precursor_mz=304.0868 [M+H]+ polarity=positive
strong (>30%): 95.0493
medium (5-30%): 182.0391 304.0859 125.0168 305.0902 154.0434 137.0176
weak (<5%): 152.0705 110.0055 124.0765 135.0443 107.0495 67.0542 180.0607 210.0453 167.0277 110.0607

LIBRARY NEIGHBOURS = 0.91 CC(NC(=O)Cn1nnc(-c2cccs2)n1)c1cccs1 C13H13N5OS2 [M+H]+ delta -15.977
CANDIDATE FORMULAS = C11H7F2N9 (+0.9 ppm), C13H13N5O2S (+1.7 ppm), C10H17ClF3N3S (+3.8 ppm), C7H13ClF3N7O (-8.9 ppm); 50 CHNOPSFCl formulas within 10 ppm
FORMULA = C13H13N5O2S
FRAGMENTS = 95.0493 C6H7O+
NAME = N-[1-(furan-2-yl)ethyl]-2-[5-(thiophen-2-yl)-2H-1,2,3,4-tetrazol-2-yl]acetamide
SMILES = CC(NC(=O)Cn1nnc(-c2cccs2)n1)c1ccco1
INSTRUMENT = Bruker timsTOF Pro 2
COLLISION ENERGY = 20 eV
CCS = 174.9
